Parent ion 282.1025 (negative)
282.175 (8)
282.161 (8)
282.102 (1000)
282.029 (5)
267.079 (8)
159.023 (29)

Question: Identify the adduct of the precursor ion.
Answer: [M-H]-
Question: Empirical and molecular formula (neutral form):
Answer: C11H17N5O2S
Question: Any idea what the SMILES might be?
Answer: CCc1nn(C)cc1NS(=O)(=O)c1c(C)cnn1C
Question: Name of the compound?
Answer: N-(3-ethyl-1-methyl-1H-pyrazol-4-yl)-1,4-dimethyl-1H-pyrazole-5-sulfonamide
Question: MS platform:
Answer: Orbitrap ID-X
Question: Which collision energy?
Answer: NCE 20%
